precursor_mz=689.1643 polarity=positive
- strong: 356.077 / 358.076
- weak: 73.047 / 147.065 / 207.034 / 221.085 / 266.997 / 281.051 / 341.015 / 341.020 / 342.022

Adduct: [2M+Na]+
Neutral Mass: 333.0880
Formula: C16H16ClN3O3
Instrument: Bruker timsTOF Pro 2
Collision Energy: 60 eV
Ccs: 241.5
